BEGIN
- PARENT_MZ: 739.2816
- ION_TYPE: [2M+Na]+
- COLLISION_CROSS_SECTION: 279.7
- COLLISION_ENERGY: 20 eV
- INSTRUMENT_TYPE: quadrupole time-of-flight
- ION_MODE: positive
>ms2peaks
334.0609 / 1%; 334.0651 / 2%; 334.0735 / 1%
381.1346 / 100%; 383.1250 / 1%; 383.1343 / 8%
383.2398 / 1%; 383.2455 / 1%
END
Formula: C18H22N4O2S
